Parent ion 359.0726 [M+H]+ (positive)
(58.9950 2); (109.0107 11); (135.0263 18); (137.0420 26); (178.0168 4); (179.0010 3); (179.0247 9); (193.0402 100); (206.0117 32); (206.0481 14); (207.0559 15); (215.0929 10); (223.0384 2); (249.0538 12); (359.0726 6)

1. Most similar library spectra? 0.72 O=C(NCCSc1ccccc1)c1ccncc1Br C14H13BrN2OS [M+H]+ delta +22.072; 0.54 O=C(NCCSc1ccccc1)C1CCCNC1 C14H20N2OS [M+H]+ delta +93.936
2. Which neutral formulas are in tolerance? C17H15ClN4OS (-0.5 ppm), C14H15F5O3S (-2.5 ppm), C14H12F6O4 (+3.8 ppm), C12H19ClO10 (-3.8 ppm); 71 CHNOPSFCl formulas within 5 ppm
3. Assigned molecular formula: C17H15ClN4OS
4. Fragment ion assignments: 249.0538 C11H10ClN4O+, 215.0929 C11H11N4O+, 206.0117 C9H5ClN3O+, 178.0168 C8H5ClN3+, 137.0420 C8H9S+, 135.0263 C8H7S+, 109.0107 C6H5S+
5. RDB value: 12
6. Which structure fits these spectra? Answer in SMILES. C(CSc1ccccc1)NC(=O)c1cc(-n2cnnc2)ccc1Cl
7. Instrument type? Orbitrap ID-X
8. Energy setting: 45% (normalized)
